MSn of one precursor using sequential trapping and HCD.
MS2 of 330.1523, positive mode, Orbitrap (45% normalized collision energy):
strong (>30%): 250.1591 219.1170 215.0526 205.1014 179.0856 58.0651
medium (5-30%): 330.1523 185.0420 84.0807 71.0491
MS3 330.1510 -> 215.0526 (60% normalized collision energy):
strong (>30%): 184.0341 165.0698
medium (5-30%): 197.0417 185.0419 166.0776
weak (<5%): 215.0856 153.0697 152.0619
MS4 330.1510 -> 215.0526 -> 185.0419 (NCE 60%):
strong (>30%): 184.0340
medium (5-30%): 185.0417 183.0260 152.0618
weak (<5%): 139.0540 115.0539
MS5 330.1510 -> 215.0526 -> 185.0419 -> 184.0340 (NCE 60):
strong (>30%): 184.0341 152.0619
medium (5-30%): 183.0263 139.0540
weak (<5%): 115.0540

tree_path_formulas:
C19H24NO2S+ -(C6H13NO)-> C13H11OS+ -(CH2O)-> C12H9S+ -(H)-> C12H8S+
- Which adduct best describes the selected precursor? [M+H]+
- Suggest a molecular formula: C19H23NO2S
- SMILES: CN(C)CCCC1c2ccccc2-c2ccccc2CS1(=O)=O
